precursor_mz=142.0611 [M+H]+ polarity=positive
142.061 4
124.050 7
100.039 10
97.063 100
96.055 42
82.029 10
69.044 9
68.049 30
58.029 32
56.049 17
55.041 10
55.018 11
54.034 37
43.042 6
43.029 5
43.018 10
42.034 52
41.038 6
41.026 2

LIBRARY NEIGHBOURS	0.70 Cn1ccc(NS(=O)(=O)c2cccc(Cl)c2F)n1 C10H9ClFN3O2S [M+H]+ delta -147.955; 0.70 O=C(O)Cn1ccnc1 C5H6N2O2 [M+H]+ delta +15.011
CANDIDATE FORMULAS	C5H7N3O2 (0.0 ppm)
FORMULA	C5H7N3O2
FRAGMENTS	124.050 C5H6N3O+; 97.063 C4H7N3+; 96.055 C4H6N3+; 43.018 C2H3O+
GROUPS	carboxylic acid
SMILES	Cn1nncc1CC(=O)O
INSTRUMENT	Orbitrap ID-X
COLLISION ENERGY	NCE 60%
